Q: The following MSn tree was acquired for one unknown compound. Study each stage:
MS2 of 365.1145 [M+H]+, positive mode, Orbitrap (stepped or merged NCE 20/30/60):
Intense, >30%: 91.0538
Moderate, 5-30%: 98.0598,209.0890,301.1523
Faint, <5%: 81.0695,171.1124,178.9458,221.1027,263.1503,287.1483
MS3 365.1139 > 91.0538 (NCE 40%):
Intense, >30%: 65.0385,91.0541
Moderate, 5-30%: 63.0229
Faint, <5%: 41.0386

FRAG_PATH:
C15H20F3N2O3S+ -(C8H13F3N2O3S)-> C7H7+
{"formula": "C15H19F3N2O3S", "smiles": "O=C(CCC(F)(F)F)N1CCN(S(=O)(=O)Cc2ccccc2)CC1"}
